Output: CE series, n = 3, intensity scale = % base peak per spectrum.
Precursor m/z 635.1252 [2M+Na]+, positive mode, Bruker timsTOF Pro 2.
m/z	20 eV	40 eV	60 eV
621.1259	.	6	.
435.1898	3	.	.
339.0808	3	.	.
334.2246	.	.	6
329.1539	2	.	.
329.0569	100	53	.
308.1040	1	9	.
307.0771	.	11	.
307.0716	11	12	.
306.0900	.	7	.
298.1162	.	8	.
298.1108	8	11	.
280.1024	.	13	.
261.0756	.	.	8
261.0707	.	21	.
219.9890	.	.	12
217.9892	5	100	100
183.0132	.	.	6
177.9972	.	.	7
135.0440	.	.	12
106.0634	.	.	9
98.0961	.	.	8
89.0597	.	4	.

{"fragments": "329.0569 C14H14N2NaO4S+", "formula": "C14H14N2O4S", "smiles": "O=C(O)C1CCCCN1C(=O)c1ncoc1-c1cccs1"}
